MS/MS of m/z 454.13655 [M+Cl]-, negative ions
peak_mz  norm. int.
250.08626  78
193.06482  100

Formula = C24H25N3O2S
Groups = amide; thioether; benzene ring; pyrimidine
Smiles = Cc1cnc2n(c1=O)C(CC(=O)NCCC(c1ccccc1)c1ccccc1)CS2
Instrument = Orbitrap ID-X
Collision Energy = NCE 60%
